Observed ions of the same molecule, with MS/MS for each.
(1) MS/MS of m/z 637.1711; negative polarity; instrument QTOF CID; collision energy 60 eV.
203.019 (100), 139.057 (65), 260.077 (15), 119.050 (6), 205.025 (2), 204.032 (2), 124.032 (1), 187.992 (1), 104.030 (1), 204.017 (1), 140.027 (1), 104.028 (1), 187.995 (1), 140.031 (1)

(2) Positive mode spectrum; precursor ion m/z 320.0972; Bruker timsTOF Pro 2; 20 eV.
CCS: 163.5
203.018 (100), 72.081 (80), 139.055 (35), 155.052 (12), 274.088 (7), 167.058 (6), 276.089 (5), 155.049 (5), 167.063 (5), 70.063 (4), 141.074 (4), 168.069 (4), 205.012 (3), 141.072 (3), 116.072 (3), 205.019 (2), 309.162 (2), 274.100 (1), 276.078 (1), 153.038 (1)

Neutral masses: 319.0892 from 637.1711 as [2M-H]-; 319.0899 from 320.0972 as [M+H]+.
Formula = C13H18FNO5S
Fragments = from the [M+H]+ precursor, 203.018 C8H8FO3S+; 141.072 C8H10FO+; 139.055 C8H8FO+; 72.081 C4H10N+
Name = 2-(N-propyl-3-fluoro-4-methoxy-2-methylbenzenesulfonamido)acetic acid
Smiles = CCCN(CC(=O)O)S(=O)(=O)c1ccc(OC)c(F)c1C
